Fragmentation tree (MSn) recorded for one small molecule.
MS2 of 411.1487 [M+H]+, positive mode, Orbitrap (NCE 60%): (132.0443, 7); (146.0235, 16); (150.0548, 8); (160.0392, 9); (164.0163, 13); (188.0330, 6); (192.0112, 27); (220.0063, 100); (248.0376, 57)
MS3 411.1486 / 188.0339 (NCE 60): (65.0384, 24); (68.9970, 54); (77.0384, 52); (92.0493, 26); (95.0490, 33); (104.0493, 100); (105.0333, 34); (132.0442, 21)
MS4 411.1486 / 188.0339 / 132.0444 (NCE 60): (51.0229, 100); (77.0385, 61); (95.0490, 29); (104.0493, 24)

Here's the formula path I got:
C21H23N4O3S+, minus C11H17N3S gives C10H6NO3+, minus C2O2 gives C8H6NO+
formula	C21H22N4O3S
smiles	O=C(Nc1cccc(C(=O)N2CCN(c3ccccn3)CC2)c1)C1=CSCCO1
name	N-{3-[4-(PYRIDIN-2-YL)PIPERAZINE-1-CARBONYL]PHENYL}-5,6-DIHYDRO-1,4-OXATHIINE-2-CARBOXAMIDE
